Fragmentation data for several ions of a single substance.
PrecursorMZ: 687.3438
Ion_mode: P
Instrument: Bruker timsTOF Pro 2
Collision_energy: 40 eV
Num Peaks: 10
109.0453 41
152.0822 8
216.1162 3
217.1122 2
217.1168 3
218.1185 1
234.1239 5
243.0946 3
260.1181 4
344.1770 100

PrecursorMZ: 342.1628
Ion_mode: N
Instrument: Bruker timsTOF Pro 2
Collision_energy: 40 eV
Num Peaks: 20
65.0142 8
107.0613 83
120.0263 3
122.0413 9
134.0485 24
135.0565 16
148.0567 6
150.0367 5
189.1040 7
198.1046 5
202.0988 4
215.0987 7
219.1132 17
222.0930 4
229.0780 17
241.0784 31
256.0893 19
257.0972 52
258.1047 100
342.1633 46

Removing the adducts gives 343.1683 from 687.3438 as [2M+H]+, 343.1701 from 342.1628 as [M-H]-.
formula: C19H22FN3O2
fragments: from the [2M+H]+ precursor, 344.1770 C19H23FN3O2+; 260.1181 C17H14N3+; 234.1239 C12H16N3O2+; 152.0822 C7H10N3O+; 109.0453 C7H6F+
smiles: O=C(c1cc(C2CC2)[nH]n1)N(Cc1ccc(F)cc1)C1CCOCC1
